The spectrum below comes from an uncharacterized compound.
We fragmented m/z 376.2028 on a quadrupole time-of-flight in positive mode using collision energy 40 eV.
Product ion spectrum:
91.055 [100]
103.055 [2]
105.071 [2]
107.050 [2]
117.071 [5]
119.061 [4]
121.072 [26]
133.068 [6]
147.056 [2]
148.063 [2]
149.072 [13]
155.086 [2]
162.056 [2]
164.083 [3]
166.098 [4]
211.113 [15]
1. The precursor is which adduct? [M+H]+
2. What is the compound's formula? C23H25N3O2
3. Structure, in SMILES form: CC(NC(=O)C1CC1c1cnn(C)c1)c1cccc(OCc2ccccc2)c1
